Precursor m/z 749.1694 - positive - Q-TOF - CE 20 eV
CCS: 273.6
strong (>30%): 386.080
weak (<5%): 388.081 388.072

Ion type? [2M+Na]+
Deduce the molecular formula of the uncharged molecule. C18H19Cl2N3O
Precursor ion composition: C36H38Cl4N6NaO2+
